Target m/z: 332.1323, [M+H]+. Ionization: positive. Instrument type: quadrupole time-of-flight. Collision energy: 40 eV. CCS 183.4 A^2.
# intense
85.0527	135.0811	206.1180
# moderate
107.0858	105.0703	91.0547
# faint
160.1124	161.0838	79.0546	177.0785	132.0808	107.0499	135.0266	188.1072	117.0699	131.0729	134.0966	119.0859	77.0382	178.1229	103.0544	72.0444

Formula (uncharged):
C18H21NO3S
Functional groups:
amide, benzene ring
Annotated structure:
CCc1ccc(OCC(=O)NCCS(=O)c2ccccc2)cc1
Which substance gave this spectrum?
N-[2-(benzenesulfinyl)ethyl]-2-(4-ethylphenoxy)acetamide
